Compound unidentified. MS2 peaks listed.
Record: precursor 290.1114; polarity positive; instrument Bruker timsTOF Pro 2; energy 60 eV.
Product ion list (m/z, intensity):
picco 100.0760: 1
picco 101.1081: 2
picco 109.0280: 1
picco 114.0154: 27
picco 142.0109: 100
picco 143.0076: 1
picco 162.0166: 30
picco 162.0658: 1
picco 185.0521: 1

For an [M+H]+ ion, the uncharged species has mass 290.1114 - 1.0073 = 289.1041 Da.
Taking C12H14F3N3O2 from the 27 candidates at 10 ppm (+1.1 ppm error, RDBE 6).
Given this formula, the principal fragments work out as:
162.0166 C6H3F3NO+, loss of C6H12N2O
114.0154 C5H2F2N+, loss of C7H13FN2O2
It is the C12H14F3N3O2 compound drawn as CC1(C)C(=O)NCCN1C(=O)c1c[nH]c(C(F)(F)F)c1.
